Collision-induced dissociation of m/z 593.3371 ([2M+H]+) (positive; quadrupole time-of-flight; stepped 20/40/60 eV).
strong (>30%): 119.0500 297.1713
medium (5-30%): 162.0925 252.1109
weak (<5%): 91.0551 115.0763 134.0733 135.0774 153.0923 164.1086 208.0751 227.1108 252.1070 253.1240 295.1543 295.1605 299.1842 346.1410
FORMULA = C17H20N4O
GROUPS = amide; tertiary amine; benzene ring; pyrimidine
SMILES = CN(C)C(=O)c1cccc(CN2CCc3cncnc3C2)c1
